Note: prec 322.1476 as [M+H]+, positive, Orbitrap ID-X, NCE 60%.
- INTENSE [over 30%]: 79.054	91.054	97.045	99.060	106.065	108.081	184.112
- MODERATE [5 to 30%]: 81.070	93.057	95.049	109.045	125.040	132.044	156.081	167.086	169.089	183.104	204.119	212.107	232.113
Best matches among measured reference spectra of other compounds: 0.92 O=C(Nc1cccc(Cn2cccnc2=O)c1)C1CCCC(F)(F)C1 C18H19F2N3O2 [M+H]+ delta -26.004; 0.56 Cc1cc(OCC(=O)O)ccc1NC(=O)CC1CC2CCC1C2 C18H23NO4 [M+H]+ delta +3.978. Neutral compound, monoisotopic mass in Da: 321.1401. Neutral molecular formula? C15H17F2N5O. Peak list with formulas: 212.107 C14H14NO+; 184.112 C13H14N+; 108.081 C7H10N+; 106.065 C7H8N+; 99.060 C6H8F+; 97.045 C6H6F+; 91.054 C7H7+; 79.054 C6H7+. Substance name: 3,3-difluoro-N-{3-[(2H-1,2,3,4-tetrazol-5-yl)methyl]phenyl}cyclohexane-1-carboxamide. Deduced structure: O=C(Nc1cccc(Cc2nn[nH]n2)c1)C1CCCC(F)(F)C1.
